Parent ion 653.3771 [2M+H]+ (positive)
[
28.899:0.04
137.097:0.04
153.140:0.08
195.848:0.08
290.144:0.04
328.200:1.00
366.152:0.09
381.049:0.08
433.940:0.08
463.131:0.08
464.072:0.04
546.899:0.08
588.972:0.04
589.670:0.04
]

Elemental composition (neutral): C17H22N6O
Precursor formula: C34H45N12O2+
Give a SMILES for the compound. CCc1cc(N2CCC(NC(=O)Nc3cccnc3)CC2)ncn1
Instrument: Bruker timsTOF Pro 2
CE: 60 eV
Collision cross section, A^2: 264.7
